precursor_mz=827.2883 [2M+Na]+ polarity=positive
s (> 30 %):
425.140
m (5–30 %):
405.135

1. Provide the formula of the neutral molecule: C20H20F2N4O3
2. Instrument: Bruker timsTOF Pro 2
3. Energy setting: 40 eV
4. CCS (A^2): 290.7
